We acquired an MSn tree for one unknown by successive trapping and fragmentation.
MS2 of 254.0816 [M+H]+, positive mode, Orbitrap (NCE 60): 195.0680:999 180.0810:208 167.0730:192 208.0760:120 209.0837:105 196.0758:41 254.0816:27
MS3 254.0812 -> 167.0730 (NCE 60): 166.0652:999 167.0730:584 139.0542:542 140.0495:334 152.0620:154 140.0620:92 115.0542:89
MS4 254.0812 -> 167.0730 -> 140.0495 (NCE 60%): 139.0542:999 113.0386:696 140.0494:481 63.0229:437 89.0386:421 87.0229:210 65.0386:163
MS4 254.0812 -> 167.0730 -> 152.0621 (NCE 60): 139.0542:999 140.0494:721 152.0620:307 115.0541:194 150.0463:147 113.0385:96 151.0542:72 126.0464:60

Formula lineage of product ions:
C15H12NO3+ -(C3H3O3)-> C12H9N+ -(C2H3)-> C10H6N+
C15H12NO3+ -(C3H3O3)-> C12H9N+ -(HN)-> C12H8+
Q: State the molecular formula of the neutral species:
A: C15H11NO3
Q: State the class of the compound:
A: Organoheterocyclic compounds > Quinolines and derivatives > Benzoquinolines
Q: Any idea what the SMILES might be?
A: O=C(O)Cn1c2ccccc2c(=O)c2ccccc21
Q: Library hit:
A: Cridanimod
